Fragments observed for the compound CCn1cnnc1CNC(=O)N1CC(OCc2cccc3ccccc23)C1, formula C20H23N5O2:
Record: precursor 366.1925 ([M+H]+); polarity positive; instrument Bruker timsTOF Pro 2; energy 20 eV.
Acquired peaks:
{"MZ": [110.071, 141.070, 153.078, 155.086, 167.086, 179.086, 196.113, 197.103, 214.123, 366.193], "intensity": [4, 20, 100, 15, 18, 5, 18, 8, 59, 15]}
CCS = 190.7
